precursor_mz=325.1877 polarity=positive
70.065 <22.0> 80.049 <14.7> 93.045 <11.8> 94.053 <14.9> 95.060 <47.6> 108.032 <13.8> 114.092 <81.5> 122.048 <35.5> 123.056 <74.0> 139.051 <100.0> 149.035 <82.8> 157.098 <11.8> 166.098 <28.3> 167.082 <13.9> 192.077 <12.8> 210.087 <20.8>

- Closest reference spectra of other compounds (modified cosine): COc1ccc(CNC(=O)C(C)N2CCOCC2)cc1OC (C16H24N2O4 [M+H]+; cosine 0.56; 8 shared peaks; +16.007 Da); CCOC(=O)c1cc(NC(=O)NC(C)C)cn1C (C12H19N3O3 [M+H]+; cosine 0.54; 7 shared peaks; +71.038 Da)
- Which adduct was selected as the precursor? [M+H]+
- Neutral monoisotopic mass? 324.1798
- Candidate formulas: C15H24N4O4 (+2.1 ppm), C14H29ClN2O4 (-3.6 ppm), C14H28O8 (+6.2 ppm), C14H27F2N2O2P (+8.0 ppm), C12H28N4O4S (-8.3 ppm); 25 CHNOPSFCl formulas within 10 ppm
- What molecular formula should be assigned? C15H24N4O4
- Neutral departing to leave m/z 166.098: C7H13NO3
- SMILES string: CCOC(=O)c1cc(NC(=O)NCCN2CCOCC2)cn1C
- MS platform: Bruker timsTOF Pro 2
- CE: 60 eV
- CCS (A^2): 184.9
